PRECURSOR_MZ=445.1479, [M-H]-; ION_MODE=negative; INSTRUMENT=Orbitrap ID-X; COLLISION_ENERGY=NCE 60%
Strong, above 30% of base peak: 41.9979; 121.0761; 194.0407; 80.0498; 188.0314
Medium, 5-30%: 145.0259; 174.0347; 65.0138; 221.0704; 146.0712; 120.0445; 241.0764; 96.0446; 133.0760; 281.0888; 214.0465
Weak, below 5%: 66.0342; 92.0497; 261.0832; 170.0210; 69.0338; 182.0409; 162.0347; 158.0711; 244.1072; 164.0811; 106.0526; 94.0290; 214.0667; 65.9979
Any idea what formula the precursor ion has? C22H20F3N4O3-
Fragment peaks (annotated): 121.0761 C7H9N2-; 80.0498 C5H6N-; 41.9979 CNO-
What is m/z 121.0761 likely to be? C7H9N2-
So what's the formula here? C22H21F3N4O3
Report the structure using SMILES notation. c1(CNC(=O)c2cc(C3CCN(C(=O)c4cccc(C(F)(F)F)c4)CC3)[nH]n2)ccco1
